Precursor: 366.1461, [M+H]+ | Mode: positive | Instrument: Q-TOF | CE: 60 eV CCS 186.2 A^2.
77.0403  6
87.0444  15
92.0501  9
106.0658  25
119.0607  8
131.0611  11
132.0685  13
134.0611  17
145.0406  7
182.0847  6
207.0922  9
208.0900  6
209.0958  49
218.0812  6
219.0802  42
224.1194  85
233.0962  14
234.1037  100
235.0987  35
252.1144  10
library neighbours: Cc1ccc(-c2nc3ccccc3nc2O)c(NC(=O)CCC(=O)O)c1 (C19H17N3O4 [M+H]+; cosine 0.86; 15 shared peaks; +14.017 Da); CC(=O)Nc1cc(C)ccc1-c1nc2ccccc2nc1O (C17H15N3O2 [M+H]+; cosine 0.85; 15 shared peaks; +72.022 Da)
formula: C20H19N3O4
diagnostic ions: 77.0403 = phenyl
smiles: Cc1ccc(-c2nc3ccccc3nc2O)c(NC(=O)CCCC(=O)O)c1
